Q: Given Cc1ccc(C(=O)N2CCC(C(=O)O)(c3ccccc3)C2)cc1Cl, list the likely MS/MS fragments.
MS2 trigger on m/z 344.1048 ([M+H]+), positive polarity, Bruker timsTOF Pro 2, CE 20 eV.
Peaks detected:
**large [>30%]** 146.0970 [C10H12N+]; 153.0108 [C8H6ClO+]; 298.0999 [C18H17ClNO+]; 344.1053 [C19H19ClNO3+]
